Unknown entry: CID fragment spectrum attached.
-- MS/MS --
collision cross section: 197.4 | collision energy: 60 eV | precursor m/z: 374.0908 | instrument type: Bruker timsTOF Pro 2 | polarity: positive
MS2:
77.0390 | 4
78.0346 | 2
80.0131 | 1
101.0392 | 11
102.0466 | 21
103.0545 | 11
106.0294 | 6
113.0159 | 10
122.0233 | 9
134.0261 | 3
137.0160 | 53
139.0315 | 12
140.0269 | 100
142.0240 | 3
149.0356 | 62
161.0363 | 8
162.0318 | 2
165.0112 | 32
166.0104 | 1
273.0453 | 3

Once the [M+H]+ adduct is accounted for, M = 374.0908 - 1.0073 = 373.0835 Da.
136 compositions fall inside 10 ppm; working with C18H16ClN3O4 (+1.6 ppm; RDBE 12).
Peak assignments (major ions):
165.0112 C9H6ClO+, loss of C9H11N3O3
140.0269 C7H7ClN+, loss of C11H10N2O4
139.0315 C8H8Cl+, loss of C10H9N3O4
137.0160 C8H6Cl+, loss of C10H11N3O4
103.0545 C8H7+, loss of C10H10ClN3O4
102.0466 C8H6+, loss of C10H11ClN3O4
101.0392 C8H5+, loss of C10H12ClN3O4
Fragmentation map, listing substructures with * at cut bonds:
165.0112 *C(=O)CC(*)c1ccc(Cl)cc1
140.0269 *NC(*)c1ccc(Cl)cc1
139.0315 *CC(*)c1ccc(Cl)cc1
137.0160 *CC(*)c1ccc(Cl)cc1
Assigned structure CC(=O)NC(CC(=O)Nc1ccc2oc(=O)[nH]c2c1)c1ccc(Cl)cc1; molecular formula C18H16ClN3O4.
